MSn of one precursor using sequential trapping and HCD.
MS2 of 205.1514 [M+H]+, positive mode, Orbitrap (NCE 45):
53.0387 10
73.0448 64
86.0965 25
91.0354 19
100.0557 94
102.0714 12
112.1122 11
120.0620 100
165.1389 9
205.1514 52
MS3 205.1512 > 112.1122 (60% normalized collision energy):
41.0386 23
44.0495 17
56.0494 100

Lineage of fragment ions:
C10H19F2N2+ -(C3H5F2N)-> C7H14N+
MolecularFormula: C10H18F2N2. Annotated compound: 3',3'-Difluoro-1,4'-bipiperidine. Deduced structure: FC1(F)CNCCC1N1CCCCC1.
